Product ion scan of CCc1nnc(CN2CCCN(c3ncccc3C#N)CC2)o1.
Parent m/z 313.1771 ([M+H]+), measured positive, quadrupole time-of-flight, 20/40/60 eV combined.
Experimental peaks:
103.0295 13 C6H3N2+
130.0422 4 C7H4N3+
132.0566 3 C7H6N3+
144.0570 4 C8H6N3+
145.0763 2 C9H9N2+
146.0717 16 C8H8N3+
157.0639 3
160.0874 3 C9H10N3+
172.0878 99 C10H10N3+
215.1304 100 C12H15N4+
313.1779 4 C16H21N6O+
